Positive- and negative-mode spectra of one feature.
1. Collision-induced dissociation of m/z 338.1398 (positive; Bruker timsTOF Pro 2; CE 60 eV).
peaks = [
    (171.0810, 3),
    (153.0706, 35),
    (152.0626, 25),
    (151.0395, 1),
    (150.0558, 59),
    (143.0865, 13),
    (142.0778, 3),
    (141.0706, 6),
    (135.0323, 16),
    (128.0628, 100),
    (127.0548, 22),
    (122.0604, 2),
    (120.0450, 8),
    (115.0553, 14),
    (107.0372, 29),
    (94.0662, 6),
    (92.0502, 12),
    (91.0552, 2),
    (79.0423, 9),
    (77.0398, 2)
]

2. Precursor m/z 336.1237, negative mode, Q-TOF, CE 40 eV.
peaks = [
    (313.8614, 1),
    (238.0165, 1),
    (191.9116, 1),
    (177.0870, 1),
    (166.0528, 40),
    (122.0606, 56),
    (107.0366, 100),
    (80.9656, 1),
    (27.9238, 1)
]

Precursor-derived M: 337.1325 from 338.1398 as [M+H]+, 337.1310 from 336.1237 as [M-H]-.
What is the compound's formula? C20H19NO4. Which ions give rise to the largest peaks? from the [M-H]- precursor, 166.0528 C8H8NO3-; 122.0606 C7H8NO-. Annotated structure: c12ccccc1CCC21CC1C(=O)Nc1ccc(C(=O)O)c(OC)c1. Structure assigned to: 4-({2',3'-dihydrospiro[cyclopropane-1,1'-inden]-3-yl}amido)-2-methoxybenzoic acid.
